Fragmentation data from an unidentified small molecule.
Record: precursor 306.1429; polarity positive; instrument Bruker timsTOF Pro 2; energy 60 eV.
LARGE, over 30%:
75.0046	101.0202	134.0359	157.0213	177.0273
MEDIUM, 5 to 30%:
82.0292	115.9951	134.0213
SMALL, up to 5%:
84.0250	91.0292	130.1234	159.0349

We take [M+H]+, so the intact neutral weighs 306.1429 - 1.0073 = 305.1356 Da.
Formula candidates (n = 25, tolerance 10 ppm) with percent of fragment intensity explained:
C14H22F2NO2P 0.0 ppm, 93%
C13H18F3N3O2 +1.7 ppm, 99%
C16H17F2N3O +5.4 ppm, 94%
The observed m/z 134.0213 matches C5H3F3N+, which is contained in C13H18F3N3O2 and absent from C16H17F2N3O.
Highest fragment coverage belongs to C13H18F3N3O2, which deviates by +1.7 ppm and has RDBE 5.
Annotated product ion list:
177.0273 C6H4F3N2O+, loss of C7H15NO
157.0213 C6H3F2N2O+, loss of C7H16FNO
134.0213 C5H3F3N+, loss of C8H16N2O2
130.1234 C7H16NO+, loss of C6H3F3N2O
82.0292 C4H4NO+, loss of C9H15F3N2O
Portions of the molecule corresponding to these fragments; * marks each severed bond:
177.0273 *C(=O)c1c(C(F)(F)F)n[nH]c1C
130.1234 *N1CCOC(CCC)C1
82.0292 *C1CN(*)CCO1
Hence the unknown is CCCC1CN(C(=O)c2c(C(F)(F)F)n[nH]c2C)CCO1, corresponding to C13H18F3N3O2.
